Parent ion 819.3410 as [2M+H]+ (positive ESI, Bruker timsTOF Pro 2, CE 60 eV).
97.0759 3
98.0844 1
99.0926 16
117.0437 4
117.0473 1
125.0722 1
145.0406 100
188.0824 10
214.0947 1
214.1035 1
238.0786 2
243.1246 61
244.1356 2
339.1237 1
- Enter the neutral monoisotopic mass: 409.1663
- What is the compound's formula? C20H20FN7O2
- Key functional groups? amide; tertiary amine; benzene ring; piperazine; aryl fluoride
- Identify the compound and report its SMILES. O=C(CN1CCN(C(=O)c2cccc(-n3cnnn3)c2)CC1)Nc1cccc(F)c1
